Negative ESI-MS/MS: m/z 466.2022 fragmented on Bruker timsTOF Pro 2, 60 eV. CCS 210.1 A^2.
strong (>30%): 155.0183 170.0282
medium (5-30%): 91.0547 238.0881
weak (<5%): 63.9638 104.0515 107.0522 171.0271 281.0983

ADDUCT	[M+HCOO]-
NEUTRAL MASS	421.2035
CANDIDATE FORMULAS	C21H31N3O4S (+1.1 ppm), C13H27N9O7 (+1.6 ppm), C21H31F4NOS (-5.3 ppm), C17H33FN5O2PS (-8.7 ppm); 100 CHNOPSFCl formulas within 10 ppm
FORMULA	C21H31N3O4S
PRECURSOR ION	C22H32N3O6S-
SMILES	c1cc(S(=O)(=O)N2CCC(C(=O)NCCC(=O)N3CCCCC3)CC2)ccc1C
